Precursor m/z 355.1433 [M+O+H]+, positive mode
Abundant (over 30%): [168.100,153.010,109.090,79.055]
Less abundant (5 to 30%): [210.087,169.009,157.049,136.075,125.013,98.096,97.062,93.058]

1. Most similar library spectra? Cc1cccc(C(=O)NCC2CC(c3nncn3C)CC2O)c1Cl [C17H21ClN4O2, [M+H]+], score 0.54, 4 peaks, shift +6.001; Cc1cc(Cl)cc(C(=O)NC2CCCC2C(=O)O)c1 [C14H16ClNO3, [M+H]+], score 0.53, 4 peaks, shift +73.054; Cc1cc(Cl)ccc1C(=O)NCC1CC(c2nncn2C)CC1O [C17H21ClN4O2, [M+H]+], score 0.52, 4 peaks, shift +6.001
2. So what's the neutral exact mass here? 338.1397
3. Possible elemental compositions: C14H24ClFN2O4 (+0.7 ppm), C17H23ClN2O3 (+4.1 ppm), C22H23ClO (-7.8 ppm); 54 CHNOPSFCl formulas within 10 ppm
4. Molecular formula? C17H23ClN2O3
5. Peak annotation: 168.100 C9H14NO2+; 153.010 C8H6ClO+; 79.055 C6H7+
6. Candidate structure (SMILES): c1cc(C)cc(Cl)c1C(=O)NCC1CCCN(CC(=O)OC)C1
7. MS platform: Bruker timsTOF Pro 2
8. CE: 60 eV
9. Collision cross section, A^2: 184.8
